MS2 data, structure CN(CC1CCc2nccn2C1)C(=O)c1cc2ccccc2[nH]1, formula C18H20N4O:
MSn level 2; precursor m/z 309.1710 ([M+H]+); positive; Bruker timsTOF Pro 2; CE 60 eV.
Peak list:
5–30 %: [81.045 [C4H5N2+] 119.061 [C7H7N2+] 121.077 [C7H9N2+] 166.134 [C9H16N3+]]
> 30 %: [89.039 116.050 [C8H6N+] 135.092 [C8H11N2+] 144.045 [C9H6NO+]]
